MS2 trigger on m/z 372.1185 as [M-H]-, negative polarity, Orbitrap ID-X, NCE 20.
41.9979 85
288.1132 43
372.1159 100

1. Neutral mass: 373.1260
2. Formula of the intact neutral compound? C19H20FN3O2S
3. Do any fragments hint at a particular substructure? 41.9979 = cyanate
4. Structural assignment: O=C(NC1CC2CC1N(C(=O)NCc1cccc(F)c1)C2)c1cccs1
5. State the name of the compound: N-[(3-FLUOROPHENYL)METHYL]-6-(THIOPHENE-2-AMIDO)-2-AZABICYCLO[2.2.1]HEPTANE-2-CARBOXAMIDE
